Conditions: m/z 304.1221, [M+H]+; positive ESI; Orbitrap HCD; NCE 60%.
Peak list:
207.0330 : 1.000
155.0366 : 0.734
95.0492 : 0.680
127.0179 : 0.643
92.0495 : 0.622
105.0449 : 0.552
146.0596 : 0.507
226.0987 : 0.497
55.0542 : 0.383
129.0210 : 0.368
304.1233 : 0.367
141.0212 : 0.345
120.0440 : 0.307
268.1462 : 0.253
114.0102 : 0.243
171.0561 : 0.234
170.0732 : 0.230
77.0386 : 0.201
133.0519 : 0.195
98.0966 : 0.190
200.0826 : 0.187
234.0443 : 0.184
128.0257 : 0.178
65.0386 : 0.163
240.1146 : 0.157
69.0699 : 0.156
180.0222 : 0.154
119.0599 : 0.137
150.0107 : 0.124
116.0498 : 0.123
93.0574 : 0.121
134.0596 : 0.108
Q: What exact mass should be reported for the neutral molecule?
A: 303.1138
Q: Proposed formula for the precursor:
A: C16H19ClN3O+
Q: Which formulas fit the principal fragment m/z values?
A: 268.1462 C16H18N3O+; 207.0330 C10H8ClN2O+; 171.0561 C10H7N2O+; 77.0386 C6H5+; 55.0542 C4H7+
Q: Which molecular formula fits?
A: C16H18ClN3O
Q: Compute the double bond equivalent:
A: 9
Q: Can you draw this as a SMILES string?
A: CC1CCN(c2cnn(-c3ccccc3)c(=O)c2Cl)CC1
